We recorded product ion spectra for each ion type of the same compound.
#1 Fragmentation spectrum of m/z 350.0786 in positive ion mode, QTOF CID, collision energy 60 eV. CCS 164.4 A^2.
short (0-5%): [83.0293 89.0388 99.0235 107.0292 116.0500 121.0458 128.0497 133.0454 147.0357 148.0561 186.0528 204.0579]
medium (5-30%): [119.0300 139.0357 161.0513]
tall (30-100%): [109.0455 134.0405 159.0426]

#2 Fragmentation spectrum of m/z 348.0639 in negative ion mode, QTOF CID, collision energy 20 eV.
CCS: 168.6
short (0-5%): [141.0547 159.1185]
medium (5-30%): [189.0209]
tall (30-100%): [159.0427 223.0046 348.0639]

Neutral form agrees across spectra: 349.0713 from 350.0786 as [M+H]+, 349.0712 from 348.0639 as [M-H]-.
1. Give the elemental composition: C13H14F3N3O3S
2. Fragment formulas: from the [M-H]- precursor, 223.0046 C8H6F3O2S-; 159.0427 C8H6F3-
3. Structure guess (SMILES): CCCn1c(O)nnc1S(=O)(=O)Cc1ccccc1C(F)(F)F
4. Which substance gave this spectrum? 4-propyl-5-{[2-(trifluoromethyl)phenyl]methanesulfonyl}-4H-1,2,4-triazol-3-ol
